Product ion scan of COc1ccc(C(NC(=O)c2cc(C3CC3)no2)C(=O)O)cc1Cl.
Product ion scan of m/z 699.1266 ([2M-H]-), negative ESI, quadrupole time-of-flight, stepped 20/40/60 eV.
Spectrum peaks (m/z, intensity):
M/Z:
136.040 136.044 136.047 168.022 179.994 238.027 305.070 349.060
rel. int.:
15 3 3 3 3 22 100 44
ion:
[C7H6NO2-] - - [C8H7ClNO-] - - [C15H14ClN2O3-] [C16H14ClN2O5-]
Collision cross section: 260.2
